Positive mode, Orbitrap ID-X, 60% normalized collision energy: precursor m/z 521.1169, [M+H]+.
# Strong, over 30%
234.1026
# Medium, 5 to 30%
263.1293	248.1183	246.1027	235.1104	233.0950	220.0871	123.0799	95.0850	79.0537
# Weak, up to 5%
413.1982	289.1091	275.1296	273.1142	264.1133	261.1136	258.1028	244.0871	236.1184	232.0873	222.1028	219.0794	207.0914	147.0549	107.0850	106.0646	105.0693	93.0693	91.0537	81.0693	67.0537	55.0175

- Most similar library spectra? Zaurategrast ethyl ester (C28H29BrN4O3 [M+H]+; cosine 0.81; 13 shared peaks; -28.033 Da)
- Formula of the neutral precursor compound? C26H25BrN4O3
- Looking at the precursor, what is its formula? C26H26BrN4O3+
- Which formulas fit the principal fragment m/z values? 123.0799 C8H11O+, 105.0693 C8H9+, 95.0850 C7H11+, 81.0693 C6H9+, 79.0537 C6H7+, 67.0537 C5H7+, 55.0175 C3H3O+
- Product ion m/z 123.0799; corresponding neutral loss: C18H15BrN4O2
- How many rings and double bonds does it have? 16
- What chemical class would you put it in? Carboxylic acids and derivatives / Amino acids, peptides, and analogues
- Structure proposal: O=C(O)C(Cc1ccc(Nc2nccc3ccncc23)cc1)NC1=C(Br)C(=O)C12CCCCC2
- Compound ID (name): Zaurategrast
